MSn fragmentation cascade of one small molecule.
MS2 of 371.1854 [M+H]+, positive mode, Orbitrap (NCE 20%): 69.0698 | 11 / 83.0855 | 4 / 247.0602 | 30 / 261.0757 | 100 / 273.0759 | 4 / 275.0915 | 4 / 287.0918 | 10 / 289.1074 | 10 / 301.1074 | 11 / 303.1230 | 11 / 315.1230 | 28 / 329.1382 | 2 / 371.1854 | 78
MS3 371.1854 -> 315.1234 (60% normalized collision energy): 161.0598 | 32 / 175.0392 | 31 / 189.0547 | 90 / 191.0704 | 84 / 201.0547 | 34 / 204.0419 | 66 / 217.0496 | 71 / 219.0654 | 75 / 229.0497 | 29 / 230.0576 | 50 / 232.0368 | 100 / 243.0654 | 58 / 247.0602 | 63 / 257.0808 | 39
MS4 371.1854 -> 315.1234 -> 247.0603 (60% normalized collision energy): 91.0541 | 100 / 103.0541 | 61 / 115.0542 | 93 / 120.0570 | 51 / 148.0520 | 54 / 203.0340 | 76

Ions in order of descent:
C22H27O5+ -(C4H8)-> C18H19O5+ -(C5H8)-> C13H11O5+
{"formula": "C22H26O5", "class": "Organoheterocyclic compounds / Naphthofurans", "smiles": "c12c(O)cc3c(c1OC(C)C2(C)CCC=C(C)C)C(=O)C(C)=C(OC)C3=O", "name": "Furaquinocin C"}
